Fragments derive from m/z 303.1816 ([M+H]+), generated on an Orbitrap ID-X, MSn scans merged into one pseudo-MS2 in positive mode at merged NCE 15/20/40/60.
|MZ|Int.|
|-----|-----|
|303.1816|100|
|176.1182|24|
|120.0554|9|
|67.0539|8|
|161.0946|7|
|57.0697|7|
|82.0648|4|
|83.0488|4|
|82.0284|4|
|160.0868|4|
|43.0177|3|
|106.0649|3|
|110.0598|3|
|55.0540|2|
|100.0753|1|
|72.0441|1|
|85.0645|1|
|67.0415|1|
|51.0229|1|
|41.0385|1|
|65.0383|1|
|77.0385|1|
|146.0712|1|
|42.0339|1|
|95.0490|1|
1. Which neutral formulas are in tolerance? C16H22N4O2 (+0.2 ppm), C8H24ClFN8O (-0.8 ppm), C11H23ClN8 (+3.0 ppm), C11H22F4N4O (+4.5 ppm), C15H26O6 (+4.6 ppm); 10 CHNOPSFCl formulas within 5 ppm
2. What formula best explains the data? C16H22N4O2
3. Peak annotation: 176.1182 C10H14N3+; 161.0946 C9H11N3+; 120.0554 C6H6N3+; 67.0539 C5H7+; 57.0697 C4H9+
4. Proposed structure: CC(C)(C)c1cn2nc(C(=O)NCC3CCCO3)ccc2n1
5. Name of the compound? 2-tert-butyl-N-[(oxolan-2-yl)methyl]imidazo[1,2-b]pyridazine-6-carboxamide
